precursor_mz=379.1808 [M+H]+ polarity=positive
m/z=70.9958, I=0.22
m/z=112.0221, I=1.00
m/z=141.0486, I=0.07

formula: C18H26N4O3S
precursor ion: C18H27N4O3S+
smiles: CCOC1(c2nc(C3CCCO3)no2)CCN(Cc2csc(C)n2)CC1
instrument: Bruker timsTOF Pro 2
collision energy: 60 eV
ccs: 197.8
